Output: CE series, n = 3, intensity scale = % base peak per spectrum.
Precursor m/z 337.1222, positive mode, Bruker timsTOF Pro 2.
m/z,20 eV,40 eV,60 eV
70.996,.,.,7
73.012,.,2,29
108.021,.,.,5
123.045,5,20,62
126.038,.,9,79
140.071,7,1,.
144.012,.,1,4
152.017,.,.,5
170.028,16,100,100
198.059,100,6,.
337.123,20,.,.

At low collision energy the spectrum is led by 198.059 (C9H12NO2S+); at high energy, 170.028 (C7H8NO2S+) takes over.
Question: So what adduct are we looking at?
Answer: [M+H]+
Question: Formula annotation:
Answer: C16H20N2O4S
Question: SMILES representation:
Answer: CCOC(=O)c1sc(C(C)NC(=O)c2ccc(CC)o2)nc1C
